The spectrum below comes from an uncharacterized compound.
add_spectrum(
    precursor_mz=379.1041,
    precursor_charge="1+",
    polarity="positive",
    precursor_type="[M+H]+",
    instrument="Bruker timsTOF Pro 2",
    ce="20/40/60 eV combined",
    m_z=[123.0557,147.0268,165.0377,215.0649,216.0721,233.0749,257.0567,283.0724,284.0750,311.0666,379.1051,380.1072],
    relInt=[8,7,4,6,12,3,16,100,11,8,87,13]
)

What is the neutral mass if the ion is [M+H]+? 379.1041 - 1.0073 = 378.0968 Da.
With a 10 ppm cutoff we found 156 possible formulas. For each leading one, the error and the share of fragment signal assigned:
C11H16ClFN8O4 +0.3 ppm, 93%
C12H14N10O3S -0.7 ppm, 93%
C10H16FN8O5P +0.8 ppm, 93%
C17H16F2N4O2S +1.6 ppm, 93%
Coverage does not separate C17H16F2N4O2S from C12H14N10O3S; the formula is C17H16F2N4O2S (+1.6 ppm, RDBE 11).
Annotated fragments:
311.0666 C14H13F2N2O2S+, loss of C3H4N2
283.0724 C13H13F2N2OS+, loss of C4H4N2O
257.0567 C11H11F2N2OS+, loss of C6H6N2O
216.0721 C12H12N2S+, loss of C5H5F2N2O2
123.0557 C6H7N2O+, loss of C11H10F2N2OS
Fragment-to-structure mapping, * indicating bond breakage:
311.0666 *C(C)C(=O)Nc1nc(-c2ccc(OC(F)F)cc2)c(C)s1
257.0567 *Nc1nc(-c2ccc(OC(F)F)cc2)c(C)s1
123.0557 *C(=O)C(C)n1ccnc1
In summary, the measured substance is n1c(NC(=O)C(C)n2ccnc2)sc(C)c1-c1ccc(OC(F)F)cc1, of composition C17H16F2N4O2S.
